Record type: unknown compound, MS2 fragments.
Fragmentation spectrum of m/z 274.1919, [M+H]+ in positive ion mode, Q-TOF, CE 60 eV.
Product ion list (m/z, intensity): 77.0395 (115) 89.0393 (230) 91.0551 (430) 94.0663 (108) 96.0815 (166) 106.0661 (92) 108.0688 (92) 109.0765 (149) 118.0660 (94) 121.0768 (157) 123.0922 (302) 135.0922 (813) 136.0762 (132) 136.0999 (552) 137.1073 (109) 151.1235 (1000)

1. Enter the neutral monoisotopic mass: 273.1841
2. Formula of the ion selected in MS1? C16H24N3O+
3. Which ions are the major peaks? 151.1235 C9H15N2+; 136.0999 C8H12N2+; 135.0922 C8H11N2+; 123.0922 C7H11N2+; 91.0551 C7H7+
4. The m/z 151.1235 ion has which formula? C9H15N2+
5. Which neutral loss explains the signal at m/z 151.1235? C7H9NO
6. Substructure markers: 91.0551 = benzyl/tropylium; 77.0395 = phenyl
7. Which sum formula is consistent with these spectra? C16H23N3O
8. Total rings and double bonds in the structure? 7
9. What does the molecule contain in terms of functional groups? alcohol, aniline nitrogen, benzene ring, pyrazole
10. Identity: (3-{[(3,5-diethyl-1-methyl-1H-pyrazol-4-yl)methyl]amino}phenyl)methanol
11. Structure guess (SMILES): CCc1nn(C)c(CC)c1CNc1cccc(CO)c1
